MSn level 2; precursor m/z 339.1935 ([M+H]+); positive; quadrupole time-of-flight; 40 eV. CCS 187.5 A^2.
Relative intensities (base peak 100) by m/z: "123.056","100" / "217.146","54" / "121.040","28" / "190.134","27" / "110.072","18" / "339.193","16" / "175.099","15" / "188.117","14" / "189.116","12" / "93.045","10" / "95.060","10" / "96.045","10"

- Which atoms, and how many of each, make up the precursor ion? C18H23N6O+
- If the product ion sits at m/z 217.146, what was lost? C6H6N2O
- what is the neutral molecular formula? C18H22N6O
- Groups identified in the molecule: amide, pyrrolidine
- Can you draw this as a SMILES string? Cc1nnccc1C(=O)N1CC(c2nc(C3CC3)n[nH]2)C(C2CC2)C1
